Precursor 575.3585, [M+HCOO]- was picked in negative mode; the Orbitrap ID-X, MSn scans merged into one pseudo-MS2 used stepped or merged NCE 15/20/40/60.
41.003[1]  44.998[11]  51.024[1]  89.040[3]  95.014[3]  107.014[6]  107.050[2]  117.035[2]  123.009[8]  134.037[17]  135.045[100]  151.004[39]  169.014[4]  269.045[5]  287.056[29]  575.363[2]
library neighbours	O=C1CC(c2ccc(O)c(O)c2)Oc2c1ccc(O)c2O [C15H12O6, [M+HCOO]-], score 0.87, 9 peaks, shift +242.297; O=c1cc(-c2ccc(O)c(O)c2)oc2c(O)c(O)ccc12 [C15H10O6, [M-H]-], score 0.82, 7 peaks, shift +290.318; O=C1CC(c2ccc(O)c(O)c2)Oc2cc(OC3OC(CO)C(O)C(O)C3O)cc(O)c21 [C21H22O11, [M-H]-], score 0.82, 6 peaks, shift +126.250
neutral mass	530.3607
candidate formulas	C26H51FN6S2 (+0.4 ppm), C32H50O6 (-0.8 ppm), C19H48FN10O4P (+4.0 ppm), C28H46N6O4 (+4.2 ppm), C27H51ClF4N2O (-4.4 ppm); 53 CHNOPSFCl formulas within 5 ppm
formula	C32H50O6
class	Lipids and lipid-like molecules > Prenol lipids
np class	Terpenoids > Triterpenoids
name	Alisol F 24-acetate
smiles	CC(=O)OC(C1CC(C)C2=C3CC(O)C4C5(C)CCC(=O)C(C)(C)C5CCC4(C)C3(C)CC2O1)C(C)(C)O
reported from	Phellodendron amurense
